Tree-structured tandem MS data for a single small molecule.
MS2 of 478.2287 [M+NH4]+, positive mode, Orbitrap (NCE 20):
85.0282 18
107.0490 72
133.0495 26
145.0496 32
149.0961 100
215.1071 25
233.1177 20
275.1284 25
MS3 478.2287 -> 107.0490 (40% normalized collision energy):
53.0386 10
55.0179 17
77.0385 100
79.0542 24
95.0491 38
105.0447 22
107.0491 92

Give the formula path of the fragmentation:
C21H36NO11+ -(C14H29NO10)-> C7H7O+
{"formula": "C21H32O11", "np_class": "Shikimates and Phenylpropanoids; Phenylethanoids (C6-C2)", "smiles": "C1(OC(C)CCc2ccc(O)cc2)OC(COC2OC(CO)C(O)C2O)C(O)C(O)C1O", "name": "6''-Arabinosylrhododendrin"}
